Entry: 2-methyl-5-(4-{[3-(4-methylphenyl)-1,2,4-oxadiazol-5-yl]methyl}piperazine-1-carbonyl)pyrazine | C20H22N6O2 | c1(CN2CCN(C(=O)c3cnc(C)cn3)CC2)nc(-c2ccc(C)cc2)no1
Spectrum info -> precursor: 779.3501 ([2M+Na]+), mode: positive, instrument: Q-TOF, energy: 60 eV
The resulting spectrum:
m/z	интенсивность
98.0826	3
164.0837	6
190.0960	3
191.1060	3
197.0689	3
219.1244	100
241.1072	34
CCS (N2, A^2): 259.3
